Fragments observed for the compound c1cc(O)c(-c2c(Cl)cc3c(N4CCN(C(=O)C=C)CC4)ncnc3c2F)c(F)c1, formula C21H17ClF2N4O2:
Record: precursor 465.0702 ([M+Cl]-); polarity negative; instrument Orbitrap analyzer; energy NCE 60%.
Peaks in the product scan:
69.034 = 0.36; 96.045 = 1.00; 285.023 = 0.10; 312.034 = 0.11.
